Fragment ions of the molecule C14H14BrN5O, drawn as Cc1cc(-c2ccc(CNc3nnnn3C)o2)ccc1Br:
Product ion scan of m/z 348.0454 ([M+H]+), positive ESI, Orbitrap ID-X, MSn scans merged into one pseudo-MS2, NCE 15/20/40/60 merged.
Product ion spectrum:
<ms2>
  <peak moz="51.023" int="35" ann="C4H3+"/>
  <peak moz="79.018" int="44" ann="C5H3O+"/>
  <peak moz="90.046" int="32" ann="C7H6+"/>
  <peak moz="115.054" int="188"/>
  <peak moz="141.070" int="544" ann="C11H9+"/>
  <peak moz="142.078" int="389" ann="C11H10+"/>
  <peak moz="168.965" int="49" ann="C7H6Br+"/>
  <peak moz="169.065" int="44" ann="C12H9O+"/>
  <peak moz="170.073" int="83" ann="C12H10O+"/>
  <peak moz="196.960" int="38"/>
  <peak moz="196.971" int="21"/>
  <peak moz="248.991" int="1000" ann="C12H10BrO+"/>
</ms2>
